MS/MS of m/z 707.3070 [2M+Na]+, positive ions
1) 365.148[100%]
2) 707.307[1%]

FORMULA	C19H22N2O4
PRECURSOR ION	C38H44N4NaO8+
FRAGMENTS	365.148 C19H22N2NaO4+
INSTRUMENT	Bruker timsTOF Pro 2
COLLISION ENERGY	20/40/60 eV combined
CCS	267.6
